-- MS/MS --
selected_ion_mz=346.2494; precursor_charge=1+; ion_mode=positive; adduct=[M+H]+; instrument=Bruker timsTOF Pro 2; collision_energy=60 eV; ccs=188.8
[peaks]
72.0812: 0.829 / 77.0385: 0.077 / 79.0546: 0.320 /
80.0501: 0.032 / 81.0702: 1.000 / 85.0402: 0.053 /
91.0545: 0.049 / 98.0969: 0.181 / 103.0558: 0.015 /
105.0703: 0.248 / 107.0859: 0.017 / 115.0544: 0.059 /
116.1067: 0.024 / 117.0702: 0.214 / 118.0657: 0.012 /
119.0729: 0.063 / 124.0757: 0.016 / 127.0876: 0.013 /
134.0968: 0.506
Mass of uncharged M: 345.2416. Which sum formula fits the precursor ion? C20H32N3O2+. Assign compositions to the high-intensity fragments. 134.0968 C9H12N+, 81.0702 C6H9+, 72.0812 C4H10N+. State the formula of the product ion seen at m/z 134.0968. C9H12N+. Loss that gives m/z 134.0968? C11H20N2O2. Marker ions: 91.0545 = benzyl/tropylium; 77.0385 = phenyl. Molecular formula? C20H31N3O2. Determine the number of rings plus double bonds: 7. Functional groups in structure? alcohol; tertiary amine; urea; benzene ring. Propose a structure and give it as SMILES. c1cccc2c1CCN(C(C)(C)CNC(=O)NCC1CCC(O)C1)C2.
